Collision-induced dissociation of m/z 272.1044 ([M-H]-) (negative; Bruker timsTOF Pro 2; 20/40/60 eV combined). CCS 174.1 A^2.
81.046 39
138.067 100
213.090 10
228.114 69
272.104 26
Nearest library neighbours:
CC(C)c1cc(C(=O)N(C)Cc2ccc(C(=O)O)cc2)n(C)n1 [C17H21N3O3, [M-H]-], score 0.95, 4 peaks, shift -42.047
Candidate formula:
C14H15N3O3
Note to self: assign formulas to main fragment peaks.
228.114 C13H14N3O-, 138.067 C6H8N3O-, 81.046 C4H5N2-
Unsaturation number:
9
Does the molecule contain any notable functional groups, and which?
carboxylic acid; amide; benzene ring; pyrazole
Structural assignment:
CN(Cc1ccc(C(=O)O)cc1)C(=O)c1ccnn1C
